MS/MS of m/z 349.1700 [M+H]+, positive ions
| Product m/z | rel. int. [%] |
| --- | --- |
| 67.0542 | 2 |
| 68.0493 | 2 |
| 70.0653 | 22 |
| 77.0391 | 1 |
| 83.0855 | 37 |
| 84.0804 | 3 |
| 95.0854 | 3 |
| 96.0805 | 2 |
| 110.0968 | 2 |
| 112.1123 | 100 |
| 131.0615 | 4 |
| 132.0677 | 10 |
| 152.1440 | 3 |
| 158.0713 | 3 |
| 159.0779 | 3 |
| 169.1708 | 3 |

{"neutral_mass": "348.1620", "formula": "C17H24N4O2S", "smiles": "CC1CCNCCC1Nc1cnn(-c2ccccc2S(C)(=O)=O)c1", "name": "N-[1-(2-methanesulfonylphenyl)-1H-pyrazol-4-yl]-5-methylazepan-4-amine", "instrument": "Bruker timsTOF Pro 2", "collision_energy": "60 eV", "ccs": "180.0"}
